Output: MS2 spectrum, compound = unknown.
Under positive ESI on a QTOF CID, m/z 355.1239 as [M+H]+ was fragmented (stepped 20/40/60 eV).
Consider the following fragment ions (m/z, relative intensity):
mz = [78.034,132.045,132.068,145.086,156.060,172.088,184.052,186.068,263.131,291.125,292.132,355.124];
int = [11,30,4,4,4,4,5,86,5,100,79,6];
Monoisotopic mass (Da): 354.1150
Looking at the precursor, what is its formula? C18H19N4O2S+
Major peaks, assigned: 292.132 C17H16N4O+, 291.125 C17H15N4O+, 186.068 C10H8N3O+
Fragment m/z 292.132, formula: C17H16N4O+
What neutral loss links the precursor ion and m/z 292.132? CH3OS
Molecular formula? C18H18N4O2S
How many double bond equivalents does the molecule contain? 12
Which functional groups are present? amide; benzene ring; pyridine; pyrazole
Compound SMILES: c1cccc(-n2ncc(C(=O)Nc3cccc(CS(C)=O)c3)c2C)n1
Identified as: N-[3-(methanesulfinylmethyl)phenyl]-5-methyl-1-(pyridin-2-yl)-1H-pyrazole-4-carboxamide
